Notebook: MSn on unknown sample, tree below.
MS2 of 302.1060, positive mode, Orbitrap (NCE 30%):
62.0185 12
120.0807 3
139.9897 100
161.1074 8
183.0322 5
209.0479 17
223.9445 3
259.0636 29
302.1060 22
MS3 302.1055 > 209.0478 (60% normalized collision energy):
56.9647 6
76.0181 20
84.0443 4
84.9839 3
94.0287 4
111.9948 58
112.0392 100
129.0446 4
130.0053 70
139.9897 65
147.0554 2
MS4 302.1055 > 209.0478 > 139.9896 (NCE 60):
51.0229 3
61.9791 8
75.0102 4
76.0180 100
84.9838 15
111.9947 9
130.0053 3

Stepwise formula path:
C16H17ClN3O+ -(C6H7N)-> C10H10ClN2O+ -(C4H7N)-> C6H3ClNO+
What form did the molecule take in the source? [M+H]+. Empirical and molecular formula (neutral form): C16H16ClN3O. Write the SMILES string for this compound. C(=O)(c1cccnc1Cl)N1CCN(c2ccccc2)CC1. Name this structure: 1-(2-CHLORONICOTINOYL)-4-PHENYLPIPERAZINE.
